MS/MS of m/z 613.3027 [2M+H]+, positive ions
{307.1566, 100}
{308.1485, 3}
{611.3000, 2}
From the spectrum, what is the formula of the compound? C18H18N4O
Fragment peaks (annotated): 307.1566 C18H19N4O+
Instrument: Bruker timsTOF Pro 2
CE: 20 eV
Collision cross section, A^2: 236.8
